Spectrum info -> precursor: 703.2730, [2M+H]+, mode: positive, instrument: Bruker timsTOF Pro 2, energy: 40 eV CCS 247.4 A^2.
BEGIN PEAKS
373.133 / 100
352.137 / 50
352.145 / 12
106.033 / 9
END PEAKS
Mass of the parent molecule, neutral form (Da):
351.1331
Formula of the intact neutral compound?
C18H17N5O3
